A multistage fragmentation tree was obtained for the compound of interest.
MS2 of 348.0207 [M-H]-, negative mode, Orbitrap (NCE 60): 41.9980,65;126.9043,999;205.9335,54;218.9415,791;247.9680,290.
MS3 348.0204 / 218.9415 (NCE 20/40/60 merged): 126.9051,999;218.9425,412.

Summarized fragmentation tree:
C11H15IN3O2-, minus C6H11NO2 gives C5H4IN2-
Question: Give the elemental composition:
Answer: C11H16IN3O2
Question: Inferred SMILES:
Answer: CC(C)(C)OC(=O)N1CCc2nc(I)[nH]c2C1
